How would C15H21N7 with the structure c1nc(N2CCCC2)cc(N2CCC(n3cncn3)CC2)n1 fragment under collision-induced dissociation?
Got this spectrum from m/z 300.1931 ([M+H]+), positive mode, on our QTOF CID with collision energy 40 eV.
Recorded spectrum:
Mz:177.114 height:100
Mz:231.161 height:44
Mz:203.130 height:12
Mz:121.077 height:3
Mz:300.194 height:2
CCS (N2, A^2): 176.1
